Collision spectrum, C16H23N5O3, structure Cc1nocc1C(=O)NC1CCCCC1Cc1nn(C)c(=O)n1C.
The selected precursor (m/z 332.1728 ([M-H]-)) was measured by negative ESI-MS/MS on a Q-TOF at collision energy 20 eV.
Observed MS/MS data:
strong, 30-100%: [332.1735 [C16H22N5O3-] 291.1467 [C14H19N4O3-] 247.1565]
medium, 5-30%: [249.1360 [C12H17N4O2-] 190.1350 [C11H16N3-] 175.1116]
Collision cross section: 182.2
